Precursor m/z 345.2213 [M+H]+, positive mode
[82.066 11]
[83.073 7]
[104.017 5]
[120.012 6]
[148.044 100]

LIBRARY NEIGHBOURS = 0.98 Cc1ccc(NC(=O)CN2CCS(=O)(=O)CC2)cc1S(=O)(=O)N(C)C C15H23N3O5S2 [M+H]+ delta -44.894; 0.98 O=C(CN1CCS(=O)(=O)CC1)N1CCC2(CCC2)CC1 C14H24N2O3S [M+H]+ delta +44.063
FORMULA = C17H32N2O3S
FRAGMENTS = 148.044 C5H10NO2S+; 120.012 C3H6NO2S+; 104.017 C3H6NOS+; 83.073 C5H9N+; 82.066 C5H8N+
RDBE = 3
GROUPS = amide, sulfone, tertiary amine
SMILES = CC(C)(C)C1CCCC(NC(=O)CN2CCS(=O)(=O)CC2)CC1
INSTRUMENT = Bruker timsTOF Pro 2
COLLISION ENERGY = 60 eV
CCS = 199.3
